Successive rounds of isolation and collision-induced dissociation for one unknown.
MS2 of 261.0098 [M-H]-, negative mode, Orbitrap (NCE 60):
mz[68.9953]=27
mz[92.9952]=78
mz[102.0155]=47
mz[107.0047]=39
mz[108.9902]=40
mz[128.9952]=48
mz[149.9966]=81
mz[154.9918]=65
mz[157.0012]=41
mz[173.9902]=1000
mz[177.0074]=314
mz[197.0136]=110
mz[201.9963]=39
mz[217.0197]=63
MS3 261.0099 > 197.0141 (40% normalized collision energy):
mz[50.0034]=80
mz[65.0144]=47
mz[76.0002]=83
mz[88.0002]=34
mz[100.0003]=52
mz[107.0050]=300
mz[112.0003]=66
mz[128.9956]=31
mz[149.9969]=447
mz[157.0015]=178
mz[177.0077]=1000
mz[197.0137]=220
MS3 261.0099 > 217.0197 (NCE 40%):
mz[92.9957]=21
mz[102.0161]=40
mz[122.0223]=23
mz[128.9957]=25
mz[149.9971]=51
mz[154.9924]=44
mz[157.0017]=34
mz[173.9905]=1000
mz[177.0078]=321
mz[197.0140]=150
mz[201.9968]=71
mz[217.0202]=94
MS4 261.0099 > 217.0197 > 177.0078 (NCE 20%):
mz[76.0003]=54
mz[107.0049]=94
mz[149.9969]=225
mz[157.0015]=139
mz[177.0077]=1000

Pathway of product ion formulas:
C7H3F6N2O2- -(CHFO2)-> C6H2F5N2-
C7H3F6N2O2- -(CO2)-> C6H3F6N2- -(F2H2)-> C6HF4N2-
formula	C7H4F6N2O2
smiles	Cn1nc(C(F)(F)F)c(C(=O)O)c1C(F)(F)F
